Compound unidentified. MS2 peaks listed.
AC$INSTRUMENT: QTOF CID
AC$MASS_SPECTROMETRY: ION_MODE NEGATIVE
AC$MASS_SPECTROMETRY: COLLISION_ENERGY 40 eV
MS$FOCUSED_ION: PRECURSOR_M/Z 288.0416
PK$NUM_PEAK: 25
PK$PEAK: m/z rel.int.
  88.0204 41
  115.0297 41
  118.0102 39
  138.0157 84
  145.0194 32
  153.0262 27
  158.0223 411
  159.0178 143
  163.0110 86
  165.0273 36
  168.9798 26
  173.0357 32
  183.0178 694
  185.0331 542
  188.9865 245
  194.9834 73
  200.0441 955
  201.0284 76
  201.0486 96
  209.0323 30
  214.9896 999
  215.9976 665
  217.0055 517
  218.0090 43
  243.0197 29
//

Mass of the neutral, [M-H]- basis: 288.0416 + 1.0073 = 289.0489 Da
10 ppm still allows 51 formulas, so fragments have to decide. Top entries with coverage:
C8H11N5O5S +2.7 ppm, 90%
C11H10F3N3OS -2.7 ppm, 95%
C6H13F2N5O2S2 +3.5 ppm, 89%
Consensus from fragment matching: C11H10F3N3OS (-2.7 ppm error, RDBE 7).
Explaining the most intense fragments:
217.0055 C8H4F3N2S-, loss of C3H5NO
215.9976 C8H3F3N2S-, loss of C3H6NO
214.9896 C8H2F3N2S-, loss of C3H7NO
188.9865 C7H2F3NS-, loss of C4H7N2O
185.0331 C8H4F3N2-, loss of C3H5NOS
183.0178 C8H2F3N2-, loss of C3H7NOS
158.0223 C7H3F3N-, loss of C4H6N2OS
Substructure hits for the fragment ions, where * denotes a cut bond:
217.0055 *Sc1nc(C)cc(C(F)(F)F)c1C#N
215.9976 *Sc1nc(C)cc(C(F)(F)F)c1C#N
214.9896 *Sc1nc(C)cc(C(F)(F)F)c1C#N
188.9865 *Sc1nc(C)cc(C(F)(F)F)c1*
The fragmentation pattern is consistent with Cc1cc(C(F)(F)F)c(C#N)c(SC(C)C(N)=O)n1, formula C11H10F3N3OS.
Stereoisomers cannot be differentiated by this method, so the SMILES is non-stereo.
